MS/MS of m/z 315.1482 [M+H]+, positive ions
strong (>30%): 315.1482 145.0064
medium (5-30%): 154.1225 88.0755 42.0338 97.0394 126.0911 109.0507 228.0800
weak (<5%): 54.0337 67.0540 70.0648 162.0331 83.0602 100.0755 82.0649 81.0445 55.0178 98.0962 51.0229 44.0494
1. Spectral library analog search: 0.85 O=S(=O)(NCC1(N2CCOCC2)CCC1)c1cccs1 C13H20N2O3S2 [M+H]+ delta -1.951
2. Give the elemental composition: C13H22N4O3S
3. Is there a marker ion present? 100.0755 = methylene-morpholinium
4. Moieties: tertiary amine, sulfonamide, morpholine, pyrazole
5. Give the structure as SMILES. Cn1cc(S(=O)(=O)NCC2(N3CCOCC3)CCC2)cn1
6. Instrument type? Orbitrap ID-X, MSn scans merged into one pseudo-MS2
7. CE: merged NCE 20/30/40/45/60
